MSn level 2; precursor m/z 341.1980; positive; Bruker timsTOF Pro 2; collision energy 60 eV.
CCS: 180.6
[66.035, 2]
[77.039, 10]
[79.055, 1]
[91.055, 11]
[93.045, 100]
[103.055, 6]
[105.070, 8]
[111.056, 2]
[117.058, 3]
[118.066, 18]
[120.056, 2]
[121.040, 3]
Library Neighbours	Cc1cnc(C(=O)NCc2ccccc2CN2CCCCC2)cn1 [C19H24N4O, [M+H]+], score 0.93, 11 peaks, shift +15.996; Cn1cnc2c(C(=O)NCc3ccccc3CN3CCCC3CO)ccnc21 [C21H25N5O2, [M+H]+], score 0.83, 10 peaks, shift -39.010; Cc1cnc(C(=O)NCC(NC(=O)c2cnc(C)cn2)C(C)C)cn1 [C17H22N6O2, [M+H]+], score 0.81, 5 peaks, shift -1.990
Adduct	[M+H]+
Neutral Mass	340.1899
Formula	C19H24N4O2
Groups	amide, alcohol, tertiary amine, benzene ring, pyrrolidine
Smiles	Cc1cnc(C(=O)NCc2ccccc2CN2CCCC2CO)cn1
